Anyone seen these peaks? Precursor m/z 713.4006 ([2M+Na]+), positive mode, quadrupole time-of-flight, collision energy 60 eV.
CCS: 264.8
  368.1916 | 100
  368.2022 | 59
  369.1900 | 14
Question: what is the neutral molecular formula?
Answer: C19H27N3O3
